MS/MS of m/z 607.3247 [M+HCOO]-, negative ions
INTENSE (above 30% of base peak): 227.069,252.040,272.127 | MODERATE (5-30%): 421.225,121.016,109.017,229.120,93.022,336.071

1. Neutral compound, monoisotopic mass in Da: 562.3268
2. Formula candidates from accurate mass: C23H52ClFN6O2S2 (-0.1 ppm), C31H42N6O4 (-0.5 ppm), C26H42F4N6O3 (+1.9 ppm), C31H45ClF2N4O (+2.7 ppm); 123 CHNOPSFCl formulas within 5 ppm
3. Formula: C31H42N6O4
4. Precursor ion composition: C32H43N6O6-
5. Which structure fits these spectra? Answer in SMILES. CCN1C(C)(C)CC(Oc2ccc(C(=O)Nc3ccc(NC(=O)Nc4cc(C(C)(C)C)on4)cc3)nc2)CC1(C)C
6. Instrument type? Orbitrap ID-X
7. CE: NCE 60%
